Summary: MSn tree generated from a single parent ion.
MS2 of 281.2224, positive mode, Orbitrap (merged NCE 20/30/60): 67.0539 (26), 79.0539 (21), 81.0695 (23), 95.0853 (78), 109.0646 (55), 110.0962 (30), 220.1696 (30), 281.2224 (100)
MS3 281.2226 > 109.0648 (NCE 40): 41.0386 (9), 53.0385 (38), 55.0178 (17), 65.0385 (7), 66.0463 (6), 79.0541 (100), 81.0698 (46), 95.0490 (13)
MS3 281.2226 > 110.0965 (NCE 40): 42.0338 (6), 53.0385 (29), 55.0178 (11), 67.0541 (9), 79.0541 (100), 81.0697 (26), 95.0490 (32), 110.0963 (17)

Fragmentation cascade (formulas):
C16H29N2O2+ -(C9H20N2O)-> C7H9O+
C16H29N2O2+ -(C9H17NO2)-> C7H12N+
{"adduct": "[M+H]+", "formula": "C16H28N2O2", "smiles": "COC1CCC(CNC(=O)C2NCC23CCCC3)CC1"}
